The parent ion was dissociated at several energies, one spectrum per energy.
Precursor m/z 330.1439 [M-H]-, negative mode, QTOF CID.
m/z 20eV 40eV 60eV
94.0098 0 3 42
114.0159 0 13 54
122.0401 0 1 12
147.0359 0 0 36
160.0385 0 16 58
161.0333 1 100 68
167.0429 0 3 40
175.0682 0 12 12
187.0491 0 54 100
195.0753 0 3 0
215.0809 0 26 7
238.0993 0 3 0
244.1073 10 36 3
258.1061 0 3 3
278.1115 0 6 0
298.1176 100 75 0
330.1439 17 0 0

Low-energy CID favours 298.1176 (C14H15F3N3O-), whereas high-energy CID favours 187.0491 (C8H6F3N2-).
Question: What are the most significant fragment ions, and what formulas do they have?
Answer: 298.1176 C14H15F3N3O-, 244.1073 C11H13F3N3-, 215.0809 C10H10F3N2-, 187.0491 C8H6F3N2-, 175.0682 C10H8FN2-, 167.0429 C8H5F2N2-, 161.0333 C6H4F3N2-, 160.0385 C7H5F3N-
Question: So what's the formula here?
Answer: C15H20F3N3O2
Question: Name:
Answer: 3-methoxy-1-(4-{[5-(trifluoromethyl)pyridin-2-yl]amino}piperidin-1-yl)propan-1-one
Question: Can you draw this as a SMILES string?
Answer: COCCC(=O)N1CCC(Nc2ccc(C(F)(F)F)cn2)CC1
